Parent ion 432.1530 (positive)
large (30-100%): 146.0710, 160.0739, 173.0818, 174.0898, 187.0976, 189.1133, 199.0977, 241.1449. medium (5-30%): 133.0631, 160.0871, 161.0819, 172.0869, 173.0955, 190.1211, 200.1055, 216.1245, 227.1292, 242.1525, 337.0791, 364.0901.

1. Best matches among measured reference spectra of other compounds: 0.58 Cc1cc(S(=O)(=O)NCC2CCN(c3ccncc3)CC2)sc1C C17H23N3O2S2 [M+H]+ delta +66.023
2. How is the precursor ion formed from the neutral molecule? [M+H]+
3. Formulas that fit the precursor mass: C20H25N5O2S2 (+1.8 ppm), C19H27ClFN3O3S (+2.7 ppm), C15H27ClFN3O8 (-3.1 ppm); 90 CHNOPSFCl formulas within 5 ppm
4. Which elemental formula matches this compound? C20H25N5O2S2
5. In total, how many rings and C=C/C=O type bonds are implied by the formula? 11
6. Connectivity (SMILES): O=S(=O)(c1cccs1)N1CCCC2(C1)Nc1cccnc1N=C2NC1CCCC1
7. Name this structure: (Chimeric precursor selection)
8. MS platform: Orbitrap ID-X
9. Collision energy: NCE 60
